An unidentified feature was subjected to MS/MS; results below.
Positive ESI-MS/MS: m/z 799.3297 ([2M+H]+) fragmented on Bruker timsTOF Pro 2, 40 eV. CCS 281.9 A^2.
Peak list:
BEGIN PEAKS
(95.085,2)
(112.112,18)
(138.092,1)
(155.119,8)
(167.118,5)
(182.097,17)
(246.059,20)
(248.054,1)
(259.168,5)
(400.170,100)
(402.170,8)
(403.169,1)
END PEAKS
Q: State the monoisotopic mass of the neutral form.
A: 399.1617
Q: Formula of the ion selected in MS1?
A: C42H51N6O6S2+
Q: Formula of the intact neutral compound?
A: C21H25N3O3S
Q: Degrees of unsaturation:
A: 11
Q: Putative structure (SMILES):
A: O=C(NCc1ccccc1NS(=O)(=O)c1ccccc1)N1CC(CC2CC2)C1
